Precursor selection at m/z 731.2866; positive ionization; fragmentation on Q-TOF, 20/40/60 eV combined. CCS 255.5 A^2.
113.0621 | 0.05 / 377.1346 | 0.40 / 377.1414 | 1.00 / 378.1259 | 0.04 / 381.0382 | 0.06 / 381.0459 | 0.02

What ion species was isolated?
[2M+Na]+
Give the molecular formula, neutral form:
C19H19FN4O2
